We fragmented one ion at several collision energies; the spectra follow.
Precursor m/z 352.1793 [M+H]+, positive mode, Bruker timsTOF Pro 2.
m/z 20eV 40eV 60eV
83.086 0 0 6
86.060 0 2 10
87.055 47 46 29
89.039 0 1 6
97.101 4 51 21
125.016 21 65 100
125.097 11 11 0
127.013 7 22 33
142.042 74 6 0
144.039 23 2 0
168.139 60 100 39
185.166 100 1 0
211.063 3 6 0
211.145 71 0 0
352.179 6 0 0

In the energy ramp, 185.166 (C10H21N2O+) starts as the base peak and 125.016 (C7H6Cl+) ends as it.
Formula: C18H26ClN3O2
Smiles: O=C(CC1CCCCC1)NCCNC(=O)NCc1ccccc1Cl
